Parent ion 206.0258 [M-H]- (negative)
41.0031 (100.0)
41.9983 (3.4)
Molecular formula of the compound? C10H6FNO3. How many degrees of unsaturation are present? 8. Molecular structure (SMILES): o1nc(-c2cccc(F)c2)cc1C(=O)O. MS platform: Orbitrap ID-X. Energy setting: 60% (normalized).
